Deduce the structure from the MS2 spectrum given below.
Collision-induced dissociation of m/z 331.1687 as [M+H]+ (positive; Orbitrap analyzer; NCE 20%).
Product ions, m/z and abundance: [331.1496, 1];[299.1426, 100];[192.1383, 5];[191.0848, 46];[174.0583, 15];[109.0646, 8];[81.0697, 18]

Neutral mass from [M+H]+: 331.1687 - 1.0073 = 330.1614 Da.
formula_candidates=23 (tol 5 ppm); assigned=C15H26N2O4S; error=+0.3 ppm; rdbe=4
Top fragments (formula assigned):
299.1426 C14H23N2O3S+, loss of methanol (CH4O)
191.0848 C7H15N2O2S+, loss of C8H12O2
174.0583 C7H12NO2S+, loss of C8H15NO2
109.0646 C7H9O+, loss of C8H18N2O3S
81.0697 C6H9+, loss of C9H18N2O4S
Fragment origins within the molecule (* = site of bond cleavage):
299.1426 *C1(CNC(=O)C2CC=CCC2)CCN(S(C)(=O)=O)CC1
191.0848 *NCC1(*)CCN(S(C)(=O)=O)CC1
174.0583 *CC1(*)CCN(S(C)(=O)=O)CC1
109.0646 *C(=O)C1CC=CCC1
Result: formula C15H26N2O4S, SMILES COC1(CNC(=O)C2CC=CCC2)CCN(S(C)(=O)=O)CC1
